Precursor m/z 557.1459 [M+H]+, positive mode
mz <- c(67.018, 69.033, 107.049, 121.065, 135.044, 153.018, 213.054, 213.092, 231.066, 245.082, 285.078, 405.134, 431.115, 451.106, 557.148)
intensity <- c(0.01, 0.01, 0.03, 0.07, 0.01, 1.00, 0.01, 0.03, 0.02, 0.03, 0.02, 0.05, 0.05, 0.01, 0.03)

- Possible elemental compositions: C24H30ClN2O9P (+1.6 ppm), C31H24O10 (+3.0 ppm), C16H32Cl2F6N6S2 (-4.5 ppm), C18H26ClF5N4O8 (+4.8 ppm); 359 CHNOPSFCl formulas within 5 ppm
- Elemental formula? C31H24O10
- What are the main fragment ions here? 431.115 C25H19O7+, 153.018 C7H5O4+, 121.065 C8H9O+
- Classify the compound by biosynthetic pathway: Shikimates and Phenylpropanoids / Flavonoids
- Detected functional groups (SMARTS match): ketone; phenol; methoxy; benzene ring
- Annotation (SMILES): c1cc(O)ccc1C1Oc2cc(O)cc(O)c2C(=O)C1C1C(=O)c2c(O)cc(O)cc2OC1c1ccc(OC)cc1
- Which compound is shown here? Sikokianin C
- Which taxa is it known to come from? Wikstroemia indica, Wikstroemia sikokiana and 1 more
- Which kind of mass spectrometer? Orbitrap ID-X
- CE: stepped or merged NCE 15/20/60
